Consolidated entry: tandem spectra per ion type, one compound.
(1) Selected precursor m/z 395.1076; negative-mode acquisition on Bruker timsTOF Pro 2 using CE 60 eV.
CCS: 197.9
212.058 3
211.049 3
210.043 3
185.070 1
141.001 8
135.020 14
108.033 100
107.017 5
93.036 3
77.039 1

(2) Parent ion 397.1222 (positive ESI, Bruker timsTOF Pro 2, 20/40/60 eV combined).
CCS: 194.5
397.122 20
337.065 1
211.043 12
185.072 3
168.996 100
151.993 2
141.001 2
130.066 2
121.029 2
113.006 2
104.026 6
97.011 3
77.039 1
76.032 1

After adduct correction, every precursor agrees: 396.1149 from 395.1076 as [M-H]-; 396.1149 from 397.1222 as [M+H]+.
1. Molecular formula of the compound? C21H20N2O4S
2. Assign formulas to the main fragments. from the [M+H]+ precursor, 211.043 C10H11O3S+, 168.996 C7H5O3S+, 104.026 C7H4O+, 97.011 C5H5S+
3. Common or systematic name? N-(5-phenoxypyridin-2-yl)-2-(propane-2-sulfonyl)benzamide
4. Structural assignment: CC(C)S(=O)(=O)c1ccccc1C(=O)Nc1ccc(Oc2ccccc2)cn1
